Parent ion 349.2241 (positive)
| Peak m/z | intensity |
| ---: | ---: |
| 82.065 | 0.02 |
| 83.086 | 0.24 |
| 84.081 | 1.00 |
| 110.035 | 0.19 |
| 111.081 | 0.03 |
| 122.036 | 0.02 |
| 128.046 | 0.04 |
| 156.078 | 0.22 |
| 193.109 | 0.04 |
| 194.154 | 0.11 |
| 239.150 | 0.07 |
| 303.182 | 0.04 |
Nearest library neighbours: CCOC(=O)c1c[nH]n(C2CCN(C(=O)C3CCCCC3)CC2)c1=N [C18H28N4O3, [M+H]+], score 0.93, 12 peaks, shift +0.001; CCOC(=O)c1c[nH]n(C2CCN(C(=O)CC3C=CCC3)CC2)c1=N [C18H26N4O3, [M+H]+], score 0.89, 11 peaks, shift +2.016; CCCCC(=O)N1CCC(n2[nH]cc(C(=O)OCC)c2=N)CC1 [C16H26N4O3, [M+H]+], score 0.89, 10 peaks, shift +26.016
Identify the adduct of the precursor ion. [M+H]+
Identify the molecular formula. C18H28N4O3
Major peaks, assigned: 239.150 C11H19N4O2+, 194.154 C12H20NO+, 193.109 C9H13N4O+, 156.078 C6H10N3O2+, 128.046 C4H6N3O2+, 110.035 C4H4N3O+, 84.081 C5H10N+, 83.086 C6H11+
Functional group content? ester, amide, piperidine, pyrazole
In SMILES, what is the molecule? CCOC(=O)c1c[nH]n(C2CCN(C(=O)CC3CCCC3)CC2)c1=N
Molecule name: ethyl 2-[1-(2-cyclopentylacetyl)piperidin-4-yl]-3-imino-2,3-dihydro-1H-pyrazole-4-carboxylate
MS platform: Bruker timsTOF Pro 2
CE: 40 eV
CCS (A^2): 186.6
